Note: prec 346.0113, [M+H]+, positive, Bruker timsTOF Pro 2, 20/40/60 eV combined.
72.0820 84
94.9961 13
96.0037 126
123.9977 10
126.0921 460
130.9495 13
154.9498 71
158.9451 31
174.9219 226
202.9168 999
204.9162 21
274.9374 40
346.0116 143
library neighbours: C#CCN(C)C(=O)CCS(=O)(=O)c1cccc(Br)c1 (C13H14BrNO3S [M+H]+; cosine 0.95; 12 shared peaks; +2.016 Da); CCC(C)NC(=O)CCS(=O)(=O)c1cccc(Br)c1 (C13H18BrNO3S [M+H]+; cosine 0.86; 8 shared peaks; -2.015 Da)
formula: C13H16BrNO3S
fragments: 274.9374 C9H8BrO3S+, 202.9168 C6H4BrOS+, 174.9219 C5H4BrS+, 154.9498 C6H4Br+, 126.0921 C7H12NO+, 96.0037 C5H4S+, 72.0820 C4H10N+
smiles: C(=O)(CCS(=O)(=O)c1cccc(Br)c1)NCC(=C)C
